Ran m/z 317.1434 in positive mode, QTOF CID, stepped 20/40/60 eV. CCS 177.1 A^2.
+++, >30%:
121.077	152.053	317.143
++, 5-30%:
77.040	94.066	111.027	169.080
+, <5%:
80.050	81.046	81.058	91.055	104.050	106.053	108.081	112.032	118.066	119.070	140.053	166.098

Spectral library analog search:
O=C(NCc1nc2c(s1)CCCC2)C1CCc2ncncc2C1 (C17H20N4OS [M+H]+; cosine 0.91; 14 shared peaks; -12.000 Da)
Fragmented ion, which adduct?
[M+H]+
Q: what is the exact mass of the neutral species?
316.1358
Formula:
C16H20N4OS
What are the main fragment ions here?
169.080 C8H13N2S+; 152.053 C8H10NS+; 121.077 C7H9N2+; 94.066 C6H8N+
Resolved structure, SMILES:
O=C(NCc1nc2c(s1)CCCC2)C1CCc2cn[nH]c2C1
